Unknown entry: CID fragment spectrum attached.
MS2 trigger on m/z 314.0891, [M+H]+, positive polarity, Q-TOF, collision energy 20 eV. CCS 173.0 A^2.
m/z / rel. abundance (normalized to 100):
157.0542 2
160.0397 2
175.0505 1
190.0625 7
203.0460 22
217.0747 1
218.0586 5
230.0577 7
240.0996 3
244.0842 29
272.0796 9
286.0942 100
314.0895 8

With [M+H]+ as the ion type, we get M = 314.0891 - 1.0073 = 313.0818.
How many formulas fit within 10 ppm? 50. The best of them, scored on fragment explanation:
C8H17Cl2N7O2 -0.8 ppm, 100%
C14H11N5O4 +2.3 ppm, 100%
C12H16N3O5P -3.0 ppm, 100%
Parsimony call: C14H11N5O4 (+2.3 ppm, RDBE 12) beats C8H17Cl2N7O2, which covers the fragments equally but needs more heteroatom kinds.
Main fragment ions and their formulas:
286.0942 C13H12N5O3+, loss of carbon monoxide (CO)
272.0796 C12H10N5O3+, loss of C2H2O
230.0577 C11H8N3O3+, loss of C3H4N2O
218.0586 C10H8N3O3+, loss of C4H4N2O
190.0625 C9H8N3O2+, loss of C5H4N2O2
Product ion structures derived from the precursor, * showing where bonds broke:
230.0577 *Cn1nc(-c2cccc([N+](=O)[O-])c2)ccc1=O
218.0586 *n1nc(-c2cccc([N+](=O)[O-])c2)ccc1=O
Note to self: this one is Cc1nc(Cn2nc(-c3cccc([N+](=O)[O-])c3)ccc2=O)no1, C14H11N5O4.
